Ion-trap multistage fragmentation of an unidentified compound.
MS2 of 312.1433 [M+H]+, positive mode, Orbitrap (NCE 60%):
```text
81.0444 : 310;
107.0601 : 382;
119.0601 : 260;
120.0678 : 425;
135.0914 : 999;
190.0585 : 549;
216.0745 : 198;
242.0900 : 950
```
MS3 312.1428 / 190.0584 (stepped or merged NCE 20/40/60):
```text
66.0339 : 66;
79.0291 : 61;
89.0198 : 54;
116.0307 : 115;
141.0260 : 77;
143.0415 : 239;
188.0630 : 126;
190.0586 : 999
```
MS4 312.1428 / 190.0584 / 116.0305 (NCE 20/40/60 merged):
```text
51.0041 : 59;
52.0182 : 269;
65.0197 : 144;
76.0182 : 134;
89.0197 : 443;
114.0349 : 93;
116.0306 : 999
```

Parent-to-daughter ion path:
C14H17F3N5+, minus C7H10N2 gives C7H7F3N3+
1. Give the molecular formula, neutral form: C14H16F3N5
2. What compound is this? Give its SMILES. Cc1cc(C(F)(F)F)nc(N2CCC(c3ncc[nH]3)CC2)n1
